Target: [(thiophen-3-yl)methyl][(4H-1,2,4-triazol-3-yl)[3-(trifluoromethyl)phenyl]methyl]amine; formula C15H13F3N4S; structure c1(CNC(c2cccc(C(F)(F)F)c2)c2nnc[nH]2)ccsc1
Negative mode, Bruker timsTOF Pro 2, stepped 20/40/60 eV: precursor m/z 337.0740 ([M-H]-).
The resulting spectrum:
Peak m/z:
184.038,196.039,224.045,225.053,226.059,239.056,268.043,337.075
Relative intensity:
52,130,73,543,302,34,40,999
assignment:
C9H5F3N-,-,C10H5F3N3-,-,C10H7F3N3-,C10H6F3N4-,C13H9F3NS-,C15H12F3N4S-
Ion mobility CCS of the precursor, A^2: 177.1
